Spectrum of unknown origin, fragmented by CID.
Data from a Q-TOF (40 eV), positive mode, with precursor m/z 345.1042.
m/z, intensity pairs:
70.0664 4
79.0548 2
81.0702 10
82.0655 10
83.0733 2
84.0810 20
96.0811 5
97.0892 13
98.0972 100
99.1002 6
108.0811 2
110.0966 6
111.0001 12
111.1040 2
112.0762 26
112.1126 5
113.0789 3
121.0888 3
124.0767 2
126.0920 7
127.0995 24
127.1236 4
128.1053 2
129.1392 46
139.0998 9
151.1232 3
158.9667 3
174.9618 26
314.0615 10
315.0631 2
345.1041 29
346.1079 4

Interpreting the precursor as [M+H]+ gives M = 345.1042 - 1.0073, i.e. 344.0969 Da.
Filtering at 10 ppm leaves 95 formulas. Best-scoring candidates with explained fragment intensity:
C11H22FN2O5PS -0.5 ppm, 94%
C15H21ClN2O3S +2.3 ppm, 94%
C14H21N2O4PS +2.8 ppm, 94%
Fragment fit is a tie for C15H21ClN2O3S and C14H21N2O4PS. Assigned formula C15H21ClN2O3S (+2.3 ppm, RDBE 6).
How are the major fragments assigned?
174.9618 C6H4ClO2S+, loss of C9H18N2O
129.1392 C7H17N2+, loss of C8H5ClO3S
127.0995 C7H13NO+, loss of C8H9ClNO2S
112.0762 C6H10NO+, loss of C9H12ClNO2S
98.0972 C6H12N+, loss of C9H10ClNO3S
Substructures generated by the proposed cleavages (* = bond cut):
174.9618 *S(=O)(=O)c1ccc(Cl)cc1
129.1392 *N1CCCC(CNC)C1
112.0762 *C(=O)N1CCCC(*)C1
We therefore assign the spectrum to c1cc(Cl)ccc1S(=O)(=O)CC(=O)N1CCCC(CNC)C1, a compound of formula C15H21ClN2O3S.
Stereochemistry: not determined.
